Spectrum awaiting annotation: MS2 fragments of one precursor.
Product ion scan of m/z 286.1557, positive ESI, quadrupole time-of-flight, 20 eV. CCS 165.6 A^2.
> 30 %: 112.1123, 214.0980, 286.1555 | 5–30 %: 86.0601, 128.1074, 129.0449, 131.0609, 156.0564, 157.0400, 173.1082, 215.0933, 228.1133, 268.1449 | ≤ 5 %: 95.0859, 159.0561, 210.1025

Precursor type [M+H]+; M(neutral) = 286.1557 - 1.0073 = 285.1484 Da.
My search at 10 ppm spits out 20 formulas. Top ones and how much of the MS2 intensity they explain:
C7H21FN7O2P +2.1 ppm, 92%
C16H19N3O2 +2.4 ppm, 95%
C8H23N5O4S +4.7 ppm, 83%
C9H16FN9O +7.9 ppm, 83%
With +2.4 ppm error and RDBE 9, C16H19N3O2 fits the fragments better than the alternatives.
Sub-formulas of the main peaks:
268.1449 C16H18N3O+, loss of water (H2O)
228.1133 C13H14N3O+, loss of C3H6O
214.0980 C12H12N3O+, loss of C4H8O
157.0400 C9H5N2O+, loss of C7H15NO
156.0564 C9H6N3+, loss of C7H14O2
131.0609 C8H7N2+, loss of C8H13NO2
129.0449 C8H5N2+, loss of C8H15NO2
128.1074 C7H14NO+, loss of C9H6N2O
112.1123 C7H14N+, loss of C9H6N2O2
Note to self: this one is c1ccc2nc(C(=O)N3CC(C)(C)OCC3C)cnc2c1, C16H19N3O2.
